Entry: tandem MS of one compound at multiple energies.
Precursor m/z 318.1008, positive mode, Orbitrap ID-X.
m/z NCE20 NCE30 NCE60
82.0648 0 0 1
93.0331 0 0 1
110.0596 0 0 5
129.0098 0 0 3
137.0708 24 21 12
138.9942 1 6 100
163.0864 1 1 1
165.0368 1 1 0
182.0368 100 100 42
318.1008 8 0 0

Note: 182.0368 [C9H9ClNO+] is the top peak at low CE, replaced by 138.9942 [C7H4ClO+] once the energy is high.
{"adduct": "[M+H]+", "fragments": "182.0368 C9H9ClNO+; 138.9942 C7H4ClO+; 137.0708 C7H9N2O+", "formula": "C16H16ClN3O2", "smiles": "O=C(NCCn1cnc(C2CC2)cc1=O)c1ccc(Cl)cc1"}
